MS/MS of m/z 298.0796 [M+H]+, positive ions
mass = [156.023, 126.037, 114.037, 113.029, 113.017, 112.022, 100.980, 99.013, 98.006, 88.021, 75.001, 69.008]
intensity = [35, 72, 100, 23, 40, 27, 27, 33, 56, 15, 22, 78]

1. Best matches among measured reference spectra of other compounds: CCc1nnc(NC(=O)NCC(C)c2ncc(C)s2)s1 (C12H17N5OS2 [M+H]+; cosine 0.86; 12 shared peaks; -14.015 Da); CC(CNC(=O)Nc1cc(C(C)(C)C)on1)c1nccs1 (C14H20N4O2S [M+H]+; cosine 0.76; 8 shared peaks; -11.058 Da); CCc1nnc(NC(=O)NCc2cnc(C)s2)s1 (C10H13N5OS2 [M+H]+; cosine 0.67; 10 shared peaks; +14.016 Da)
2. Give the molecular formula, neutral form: C11H15N5OS2
3. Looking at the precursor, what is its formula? C11H16N5OS2+
4. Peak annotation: 126.037 C6H8NS+; 114.037 C5H8NS+; 113.017 C4H5N2S+; 98.006 C4H4NS+; 69.008 C2HN2O+
5. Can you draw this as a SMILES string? C(C)c1nnc(NC(=O)NCC(C)c2nccs2)s1
6. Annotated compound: 3-(5-ethyl-1,3,4-thiadiazol-2-yl)-1-[2-(1,3-thiazol-2-yl)propyl]urea
7. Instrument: Bruker timsTOF Pro 2
8. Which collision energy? 60 eV
9. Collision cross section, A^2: 165.3
